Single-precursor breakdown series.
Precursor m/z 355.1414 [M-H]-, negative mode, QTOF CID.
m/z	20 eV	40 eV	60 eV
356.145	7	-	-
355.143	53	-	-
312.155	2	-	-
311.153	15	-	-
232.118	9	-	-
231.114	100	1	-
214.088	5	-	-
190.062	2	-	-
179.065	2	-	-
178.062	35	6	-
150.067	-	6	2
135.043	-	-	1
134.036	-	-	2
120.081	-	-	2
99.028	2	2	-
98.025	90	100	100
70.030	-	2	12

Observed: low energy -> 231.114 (C13H15N2O2-) base peak; high energy -> 98.025 (C4H4NO2-) base peak.
Fragments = 311.153 C17H19N4O2-; 231.114 C13H15N2O2-; 178.062 C8H8N3O2-; 98.025 C4H4NO2-; 70.030 C3H4NO-
Formula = C18H20N4O4
Smiles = CCc1ccc(N2CC(C(=O)Nc3ccn(CC(=O)O)n3)CC2=O)cc1
